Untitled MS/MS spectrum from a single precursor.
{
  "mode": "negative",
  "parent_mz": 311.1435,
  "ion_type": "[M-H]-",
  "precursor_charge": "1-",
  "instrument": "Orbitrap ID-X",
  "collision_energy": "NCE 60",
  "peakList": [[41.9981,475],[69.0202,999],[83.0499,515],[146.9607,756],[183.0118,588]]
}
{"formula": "C15H24N2O3S", "smiles": "COC1(CNC(=O)CCc2c(C)noc2C)CCSCC1", "name": "3-(3,5-Dimethyl-1,2-oxazol-4-yl)-N-[(4-methoxythian-4-yl)methyl]propanamide"}
